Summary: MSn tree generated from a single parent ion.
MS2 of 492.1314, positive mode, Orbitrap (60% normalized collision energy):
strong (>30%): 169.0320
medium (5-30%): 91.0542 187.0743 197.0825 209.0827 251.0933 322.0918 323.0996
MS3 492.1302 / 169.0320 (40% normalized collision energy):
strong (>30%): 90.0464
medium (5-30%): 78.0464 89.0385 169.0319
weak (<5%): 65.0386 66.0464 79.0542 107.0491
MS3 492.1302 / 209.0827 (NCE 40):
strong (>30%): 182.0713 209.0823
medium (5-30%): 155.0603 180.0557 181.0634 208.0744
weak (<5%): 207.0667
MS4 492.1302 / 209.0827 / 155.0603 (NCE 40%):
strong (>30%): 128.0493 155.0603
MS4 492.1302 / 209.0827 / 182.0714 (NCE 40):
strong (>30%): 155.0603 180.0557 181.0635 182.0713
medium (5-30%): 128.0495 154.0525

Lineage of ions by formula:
C22H21F3N5O3S+, minus C16H18FNO3S gives C6H3F2N4+
C22H21F3N5O3S+, minus C10H12F3NO3S gives C12H9N4+, minus C2H2N2 gives C10H7N2+
C22H21F3N5O3S+, minus C10H12F3NO3S gives C12H9N4+, minus CHN gives C11H8N3+
Adduct	[M+H]+
Formula	C22H20F3N5O3S
Smiles	CS(=O)(=O)c1cccc(CNc2nc(Nc3ccc4c(c3)CCC(=O)N4)ncc2C(F)(F)F)c1
